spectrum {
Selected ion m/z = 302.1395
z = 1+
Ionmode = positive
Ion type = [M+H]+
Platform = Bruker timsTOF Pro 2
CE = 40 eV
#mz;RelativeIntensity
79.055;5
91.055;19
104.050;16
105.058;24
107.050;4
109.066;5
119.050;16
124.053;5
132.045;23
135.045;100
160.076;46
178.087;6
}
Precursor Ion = C17H20NO4+
Fragments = 160.076 C10H10NO+; 135.045 C8H7O2+; 105.058 C7H7N+
Formula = C17H19NO4
Groups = carboxylic acid; tertiary amine; benzene ring; morpholine; furan
Smiles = Cc1ccc(C2COCCN2Cc2ccccc2C(=O)O)o1
Name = 2-{[3-(5-methylfuran-2-yl)morpholin-4-yl]methyl}benzoic acid
